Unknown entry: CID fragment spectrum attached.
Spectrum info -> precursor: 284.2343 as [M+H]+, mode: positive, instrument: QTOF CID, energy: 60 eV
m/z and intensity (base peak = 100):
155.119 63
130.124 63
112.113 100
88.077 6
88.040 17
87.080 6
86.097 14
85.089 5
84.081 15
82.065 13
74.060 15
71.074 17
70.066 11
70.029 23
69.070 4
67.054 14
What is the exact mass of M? 283.2260
Which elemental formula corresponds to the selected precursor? C15H30N3O2+
Which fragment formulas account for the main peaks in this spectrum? 155.119 C8H15N2O+; 130.124 C7H16NO+; 112.113 C7H14N+; 88.040 C3H6NO2+; 84.081 C5H10N+; 74.060 C3H8NO+; 71.074 C4H9N+; 70.029 C3H4NO+
What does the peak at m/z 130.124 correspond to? C7H16NO+
What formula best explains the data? C15H29N3O2
Rings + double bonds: 3
Which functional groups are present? tertiary amine, urea, morpholine
Can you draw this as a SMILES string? CCC1(C)CN(C(=O)NC2CCC(N(C)C)C2)CCO1
